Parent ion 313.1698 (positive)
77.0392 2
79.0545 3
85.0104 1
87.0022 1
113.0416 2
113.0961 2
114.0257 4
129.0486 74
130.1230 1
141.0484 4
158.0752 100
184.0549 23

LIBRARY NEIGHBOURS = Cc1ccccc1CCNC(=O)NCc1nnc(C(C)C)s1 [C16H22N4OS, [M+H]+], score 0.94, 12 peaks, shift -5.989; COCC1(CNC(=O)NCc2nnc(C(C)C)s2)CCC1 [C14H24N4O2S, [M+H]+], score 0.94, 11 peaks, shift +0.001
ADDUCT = [M+H]+
CANDIDATE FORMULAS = C14H24N4O2S (+1.7 ppm), C9H19F3N8O (-2.8 ppm), C12H26FN2O4P (+3.5 ppm), C12H29N2O3PS (-3.6 ppm), C21H25Cl (-6.3 ppm); 29 CHNOPSFCl formulas within 10 ppm
FORMULA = C14H24N4O2S
NAME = 1-[1-(oxan-4-yl)ethyl]-3-{[5-(propan-2-yl)-1,3,4-thiadiazol-2-yl]methyl}urea
SMILES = CC(C)c1nnc(CNC(=O)NC(C)C2CCOCC2)s1
INSTRUMENT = Bruker timsTOF Pro 2
COLLISION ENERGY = 20/40/60 eV combined
